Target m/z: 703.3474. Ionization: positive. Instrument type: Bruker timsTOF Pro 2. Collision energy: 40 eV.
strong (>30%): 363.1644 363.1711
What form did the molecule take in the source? [2M+Na]+. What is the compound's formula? C20H24N2O3.
